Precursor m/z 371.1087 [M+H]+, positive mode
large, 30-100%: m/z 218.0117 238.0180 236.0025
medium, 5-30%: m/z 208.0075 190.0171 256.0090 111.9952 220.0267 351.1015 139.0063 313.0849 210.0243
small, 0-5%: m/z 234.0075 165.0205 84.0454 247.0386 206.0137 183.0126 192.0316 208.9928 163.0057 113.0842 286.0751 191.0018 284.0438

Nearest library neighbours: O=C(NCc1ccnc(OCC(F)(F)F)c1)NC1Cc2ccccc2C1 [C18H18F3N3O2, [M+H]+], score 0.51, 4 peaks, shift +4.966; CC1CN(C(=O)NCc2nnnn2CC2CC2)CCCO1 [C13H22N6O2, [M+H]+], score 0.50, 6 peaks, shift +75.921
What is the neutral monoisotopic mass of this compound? 370.1008
Predicted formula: C16H17ClF2N4O2
Substructure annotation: amide; alcohol; pyridine; pyrrolidine; pyrazole; aryl chloride
Q: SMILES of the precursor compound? CCC1CN(C(=O)c2cnn(-c3ncccc3Cl)c2C(F)F)CC1O
Instrument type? Bruker timsTOF Pro 2
Which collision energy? 40 eV
Collision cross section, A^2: 179.3
